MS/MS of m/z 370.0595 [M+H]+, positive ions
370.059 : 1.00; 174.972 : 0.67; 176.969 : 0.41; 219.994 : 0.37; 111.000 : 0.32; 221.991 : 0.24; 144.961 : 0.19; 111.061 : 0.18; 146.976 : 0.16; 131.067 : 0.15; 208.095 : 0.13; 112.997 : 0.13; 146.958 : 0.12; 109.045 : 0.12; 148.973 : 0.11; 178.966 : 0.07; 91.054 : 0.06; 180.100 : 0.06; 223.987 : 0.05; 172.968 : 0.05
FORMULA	C15H16Cl2F3NO2
GROUPS	amide, benzene ring, trifluoromethyl, aryl chloride
SMILES	O=C(COc1cc(Cl)ccc1Cl)NC1CCCC(C(F)(F)F)C1
NAME	2-(2,5-dichlorophenoxy)-N-[3-(trifluoromethyl)cyclohexyl]acetamide
INSTRUMENT	Bruker timsTOF Pro 2
COLLISION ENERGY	20/40/60 eV combined
CCS	183.0
